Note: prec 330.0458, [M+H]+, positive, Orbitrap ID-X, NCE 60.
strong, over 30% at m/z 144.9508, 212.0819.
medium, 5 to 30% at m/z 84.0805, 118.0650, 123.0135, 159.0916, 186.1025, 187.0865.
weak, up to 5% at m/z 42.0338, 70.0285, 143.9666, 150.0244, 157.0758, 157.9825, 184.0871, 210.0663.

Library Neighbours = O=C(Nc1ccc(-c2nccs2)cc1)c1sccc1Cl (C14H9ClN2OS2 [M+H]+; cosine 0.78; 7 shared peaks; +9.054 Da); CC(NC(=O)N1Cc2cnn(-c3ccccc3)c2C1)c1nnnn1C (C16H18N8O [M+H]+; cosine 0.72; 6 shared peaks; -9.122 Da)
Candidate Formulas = C16H12ClN3OS (-1.3 ppm), C11H12ClF4N3S (+2.6 ppm), C9H9ClFN9S (+3.4 ppm), C7H11F4NO9 (+4.6 ppm); 45 CHNOPSFCl formulas within 5 ppm
Formula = C16H12ClN3OS
Rdbe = 12
Groups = amide; benzene ring; thiophene; pyrimidine; aryl chloride
Smiles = Cc1ccc(-c2ncc(NC(=O)c3ccc(Cl)s3)cn2)cc1
